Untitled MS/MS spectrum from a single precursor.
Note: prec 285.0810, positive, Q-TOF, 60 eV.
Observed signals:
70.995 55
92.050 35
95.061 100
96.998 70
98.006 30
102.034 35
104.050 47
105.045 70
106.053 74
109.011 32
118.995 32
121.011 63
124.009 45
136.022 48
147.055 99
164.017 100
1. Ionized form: [M+H]+
2. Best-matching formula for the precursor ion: C14H13N4OS+
3. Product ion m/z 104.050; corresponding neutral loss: C7H7N3OS
4. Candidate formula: C14H12N4OS
5. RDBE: 11
6. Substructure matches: amide, benzene ring, pyrazole, thiazole
7. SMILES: Cn1cc(-c2csc(-c3cccc(C(N)=O)c3)n2)cn1
